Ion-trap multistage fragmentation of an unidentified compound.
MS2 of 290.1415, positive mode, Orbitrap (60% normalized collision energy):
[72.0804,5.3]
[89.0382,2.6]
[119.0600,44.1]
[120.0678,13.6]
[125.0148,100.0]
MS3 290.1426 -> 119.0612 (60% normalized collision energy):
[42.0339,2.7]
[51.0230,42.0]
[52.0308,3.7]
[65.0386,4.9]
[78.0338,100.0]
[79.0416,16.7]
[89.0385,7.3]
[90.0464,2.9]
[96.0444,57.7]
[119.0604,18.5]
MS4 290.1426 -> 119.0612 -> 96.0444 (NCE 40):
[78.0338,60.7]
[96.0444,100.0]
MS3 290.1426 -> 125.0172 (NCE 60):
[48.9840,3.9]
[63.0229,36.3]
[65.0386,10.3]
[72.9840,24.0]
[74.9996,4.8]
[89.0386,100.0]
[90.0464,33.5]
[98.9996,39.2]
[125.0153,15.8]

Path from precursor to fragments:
C16H21ClN3+ -(C9H14ClN)-> C7H7N2+
{"adduct": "[M+H]+", "formula": "C16H20ClN3", "smiles": "CN(C)CCN(Cc1ccc(Cl)cc1)c1ccccn1", "name": "Chloropyramine"}
